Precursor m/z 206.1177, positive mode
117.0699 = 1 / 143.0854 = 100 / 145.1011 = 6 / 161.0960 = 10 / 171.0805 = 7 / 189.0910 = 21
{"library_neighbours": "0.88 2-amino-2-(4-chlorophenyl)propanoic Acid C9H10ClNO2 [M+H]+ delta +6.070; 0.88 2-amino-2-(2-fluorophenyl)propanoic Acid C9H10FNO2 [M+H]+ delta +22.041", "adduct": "[M+H]+", "candidate_formulas": "C12H15NO2 (+0.7 ppm), C5H15N7S (-2.6 ppm), C9H16FNO3 (-4.9 ppm), C7H16ClN5 (+4.9 ppm)", "formula": "C12H15NO2", "neutral_losses": "H3N (ammonia) to 189.0910", "class": "Carboxylic acids and derivatives", "smiles": "NC1(C(=O)O)CCCCc2ccccc21", "instrument": "Orbitrap ID-X", "collision_energy": "15% (normalized)"}
